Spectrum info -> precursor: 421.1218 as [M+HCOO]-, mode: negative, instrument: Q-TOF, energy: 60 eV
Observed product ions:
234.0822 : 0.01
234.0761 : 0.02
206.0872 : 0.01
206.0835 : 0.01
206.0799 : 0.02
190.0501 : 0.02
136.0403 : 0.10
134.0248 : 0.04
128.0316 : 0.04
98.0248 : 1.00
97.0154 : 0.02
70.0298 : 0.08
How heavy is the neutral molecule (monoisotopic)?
376.1235
Parent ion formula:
C20H19F2N2O6-
What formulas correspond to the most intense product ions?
136.0403 C7H6NO2-; 134.0248 C7H4NO2-; 128.0316 C6H4F2N-; 98.0248 C4H4NO2-; 70.0298 C3H4NO-
What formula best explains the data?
C19H18F2N2O4
Double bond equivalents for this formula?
11
Substructures:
amide; lactam; phenol; methoxy; benzene ring; aryl fluoride
Please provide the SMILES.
COc1cc(CNC(=O)C2CC(=O)N(c3cc(F)cc(F)c3)C2)ccc1O
